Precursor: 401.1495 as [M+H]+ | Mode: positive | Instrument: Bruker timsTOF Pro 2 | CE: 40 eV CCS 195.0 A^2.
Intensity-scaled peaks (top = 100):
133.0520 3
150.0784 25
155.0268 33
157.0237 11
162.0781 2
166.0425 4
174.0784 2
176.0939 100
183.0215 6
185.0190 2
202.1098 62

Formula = C19H21ClN6O2
Smiles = COC(=O)C(c1ccccc1Cl)N1CCN(c2ncnc3c2cnn3C)CC1
